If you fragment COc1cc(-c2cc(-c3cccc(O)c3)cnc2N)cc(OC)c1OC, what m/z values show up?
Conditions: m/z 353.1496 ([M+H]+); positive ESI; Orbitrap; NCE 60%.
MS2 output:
249.102:43 253.097:18 263.118:100 264.126:21 291.113:41 292.121:49 294.100:20 295.108:19 307.108:31 319.108:36 323.103:65 337.118:29
